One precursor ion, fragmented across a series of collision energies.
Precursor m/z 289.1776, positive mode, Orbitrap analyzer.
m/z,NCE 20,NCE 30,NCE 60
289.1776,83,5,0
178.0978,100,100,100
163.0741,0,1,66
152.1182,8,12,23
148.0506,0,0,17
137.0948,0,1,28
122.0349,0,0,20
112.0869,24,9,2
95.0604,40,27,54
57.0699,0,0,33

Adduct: [M+H]+
Fragments: 178.0978 C9H12N3O+, 163.0741 C8H9N3O+, 152.1182 C8H14N3+, 137.0948 C7H11N3+, 122.0349 C5H4N3O+, 112.0869 C5H10N3+, 95.0604 C5H7N2+, 57.0699 C4H9+
Formula: C14H20N6O
Smiles: Cn1cc(CNC(=O)Nc2cnc(C(C)(C)C)nc2)cn1
